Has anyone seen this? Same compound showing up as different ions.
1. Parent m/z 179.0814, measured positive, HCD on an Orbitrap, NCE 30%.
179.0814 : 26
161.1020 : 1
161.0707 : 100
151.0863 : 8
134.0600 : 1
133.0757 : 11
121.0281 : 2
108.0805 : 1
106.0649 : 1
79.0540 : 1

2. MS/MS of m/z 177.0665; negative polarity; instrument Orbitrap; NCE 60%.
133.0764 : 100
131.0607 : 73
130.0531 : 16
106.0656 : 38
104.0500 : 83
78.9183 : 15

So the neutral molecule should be 178.0741 from 179.0814 as [M+H]+, 178.0738 from 177.0665 as [M-H]-.
Formula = C9H10N2O2
Fragments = from the [M-H]- precursor, 133.0764 C8H9N2-, 131.0607 C8H7N2-, 130.0531 C8H6N2-, 106.0656 C7H8N-, 104.0500 C7H6N-
Smiles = Nc1ncc2c(c1C(=O)O)CCC2
